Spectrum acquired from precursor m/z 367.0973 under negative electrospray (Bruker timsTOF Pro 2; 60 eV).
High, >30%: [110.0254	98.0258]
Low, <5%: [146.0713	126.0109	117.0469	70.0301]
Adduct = [M-H]-
Formula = C19H17ClN4O2
Smiles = O=C(NCc1nc2ccccc2[nH]1)C1CC(=O)N(c2ccc(Cl)cc2)C1
